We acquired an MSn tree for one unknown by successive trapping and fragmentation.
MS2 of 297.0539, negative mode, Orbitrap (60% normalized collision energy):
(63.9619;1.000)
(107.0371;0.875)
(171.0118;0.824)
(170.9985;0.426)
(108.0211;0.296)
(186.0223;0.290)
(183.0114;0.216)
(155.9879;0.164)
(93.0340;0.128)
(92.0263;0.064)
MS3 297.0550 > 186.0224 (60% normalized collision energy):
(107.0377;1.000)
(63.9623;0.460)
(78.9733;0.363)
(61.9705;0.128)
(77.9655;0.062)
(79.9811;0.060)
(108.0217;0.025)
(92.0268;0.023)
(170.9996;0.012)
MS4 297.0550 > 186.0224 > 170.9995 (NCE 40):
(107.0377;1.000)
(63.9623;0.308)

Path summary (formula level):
C12H13N2O5S- -(C5H5NO2)-> C7H8NO3S- -(CH3)-> C6H5NO3S-
Question: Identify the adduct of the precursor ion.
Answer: [M-H]-
Question: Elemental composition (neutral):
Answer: C12H14N2O5S
Question: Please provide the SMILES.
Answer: COc1ccc(S(=O)(=O)NC2CCC(=O)NC2=O)cc1
